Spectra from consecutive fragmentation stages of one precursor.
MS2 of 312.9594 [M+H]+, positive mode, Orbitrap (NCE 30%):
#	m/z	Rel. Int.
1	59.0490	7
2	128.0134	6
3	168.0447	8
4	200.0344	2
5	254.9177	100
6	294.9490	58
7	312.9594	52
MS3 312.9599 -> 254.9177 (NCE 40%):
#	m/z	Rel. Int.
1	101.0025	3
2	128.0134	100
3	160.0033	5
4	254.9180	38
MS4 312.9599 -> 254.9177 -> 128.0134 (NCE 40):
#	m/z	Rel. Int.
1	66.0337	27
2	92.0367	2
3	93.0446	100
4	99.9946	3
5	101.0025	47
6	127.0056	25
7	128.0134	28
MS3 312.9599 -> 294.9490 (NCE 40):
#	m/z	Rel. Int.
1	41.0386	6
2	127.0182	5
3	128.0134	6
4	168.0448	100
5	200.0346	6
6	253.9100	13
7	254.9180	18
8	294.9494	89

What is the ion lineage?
C8H11ClIN2O+ -(C3H6O)-> C5H5ClIN2+ -(I)-> C5H5ClN2+
C8H11ClIN2O+ -(H2O)-> C8H9ClIN2+
FORMULA: C8H10ClIN2O
SMILES: CC(CO)Nc1cc(I)c(Cl)cn1
